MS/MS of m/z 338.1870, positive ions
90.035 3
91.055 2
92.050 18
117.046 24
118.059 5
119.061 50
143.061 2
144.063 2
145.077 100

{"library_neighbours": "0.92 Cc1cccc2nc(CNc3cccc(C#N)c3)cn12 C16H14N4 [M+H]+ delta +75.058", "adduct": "[M+H]+", "neutral_mass": "337.1790", "formula": "C20H23N3O2", "precursor_ion": "C20H24N3O2+", "fragments": "145.077 C9H9N2+, 119.061 C7H7N2+, 117.046 C7H5N2+", "diagnostic_ions": "91.055 = benzyl/tropylium", "name": "5-(3-methoxyphenyl)-1-({5-methylimidazo[1,2-a]pyridin-2-yl}methyl)pyrrolidin-3-ol", "smiles": "COc1cccc(C2CC(O)CN2Cc2cn3c(C)cccc3n2)c1", "instrument": "Bruker timsTOF Pro 2", "collision_energy": "60 eV", "ccs": "181.0"}
